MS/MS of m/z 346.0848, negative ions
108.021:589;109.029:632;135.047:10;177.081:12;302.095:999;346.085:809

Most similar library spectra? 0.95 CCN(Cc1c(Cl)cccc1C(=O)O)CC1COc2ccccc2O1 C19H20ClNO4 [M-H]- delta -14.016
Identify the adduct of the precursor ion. [M-H]-
Possible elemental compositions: C16H20ClF2NOS (-0.4 ppm), C18H18ClNO4 (-1.0 ppm), C19H13F4NO (-3.6 ppm), C8H17Cl2F2N9 (-9.0 ppm), C10H12F3N9S (+9.3 ppm); 89 CHNOPSFCl formulas within 10 ppm
Empirical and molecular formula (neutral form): C18H18ClNO4
Top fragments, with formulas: 302.095 C17H17ClNO2-; 109.029 C6H5O2-
Neutral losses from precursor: CO2 (carbon dioxide) to 302.095
Structure, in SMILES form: C1(CN(C)Cc2c(Cl)cccc2C(=O)O)COc2ccccc2O1
MS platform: Bruker timsTOF Pro 2
Energy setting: 20 eV
CCS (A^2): 259.4
